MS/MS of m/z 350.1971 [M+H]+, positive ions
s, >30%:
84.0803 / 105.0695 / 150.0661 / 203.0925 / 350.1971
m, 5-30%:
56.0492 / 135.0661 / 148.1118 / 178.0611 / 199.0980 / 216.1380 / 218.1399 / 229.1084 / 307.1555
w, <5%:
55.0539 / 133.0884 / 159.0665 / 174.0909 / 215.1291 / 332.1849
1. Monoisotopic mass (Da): 349.1903
2. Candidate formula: C20H23N5O
3. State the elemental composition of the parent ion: C20H24N5O+
4. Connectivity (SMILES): CC(C(=O)N1CCC(Nc2cccn3ncnc23)CC1)c1ccccc1
5. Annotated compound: 2-PHENYL-1-[4-({[1,2,4]TRIAZOLO[1,5-A]PYRIDIN-8-YL}AMINO)PIPERIDIN-1-YL]PROPAN-1-ONE
6. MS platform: Orbitrap ID-X
7. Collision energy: merged NCE 20/30/60
